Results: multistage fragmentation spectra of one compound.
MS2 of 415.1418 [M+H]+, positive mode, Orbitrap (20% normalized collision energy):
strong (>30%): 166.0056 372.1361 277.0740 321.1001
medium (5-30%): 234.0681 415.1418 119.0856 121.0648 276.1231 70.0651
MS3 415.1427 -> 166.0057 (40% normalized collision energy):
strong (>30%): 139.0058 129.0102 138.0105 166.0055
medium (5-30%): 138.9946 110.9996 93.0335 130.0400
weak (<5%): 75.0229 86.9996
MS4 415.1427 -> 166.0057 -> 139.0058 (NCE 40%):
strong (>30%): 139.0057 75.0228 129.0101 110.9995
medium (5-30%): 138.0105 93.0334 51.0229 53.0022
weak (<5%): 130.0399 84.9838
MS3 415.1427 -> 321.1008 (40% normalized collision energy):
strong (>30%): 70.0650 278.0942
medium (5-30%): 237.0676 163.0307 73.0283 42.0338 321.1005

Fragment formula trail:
C22H24ClN2O4+ -(C14H19NO3)-> C8H5ClNO+
C22H24ClN2O4+ -(C6H6O)-> C16H18ClN2O3+
From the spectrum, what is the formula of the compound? C22H23ClN2O4. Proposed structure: CCN1C(=O)NC(c2ccc(Cl)cc2)C(C(=O)OCCOc2ccccc2)=C1C. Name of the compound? 2-phenoxyethyl 4-(4-chlorophenyl)-1-ethyl-6-methyl-2-oxo-1,2,3,4-tetrahydropyrimidine-5-carboxylate.
